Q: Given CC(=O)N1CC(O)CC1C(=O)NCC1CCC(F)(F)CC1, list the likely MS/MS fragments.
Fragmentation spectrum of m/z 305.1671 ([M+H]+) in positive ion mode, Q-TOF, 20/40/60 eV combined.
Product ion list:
**LOW ABUNDANCE (up to 5%)** 263.157 [C12H21F2N2O2+] 285.161 [C14H22FN2O3+]
**LESS ABUNDANT (5 to 30%)** 68.050 [C4H6N+] 305.167 [C14H23F2N2O3+]
**ABUNDANT (over 30%)** 86.060 [C4H8NO+] 128.071 [C6H10NO2+] 156.066 [C7H10NO3+]
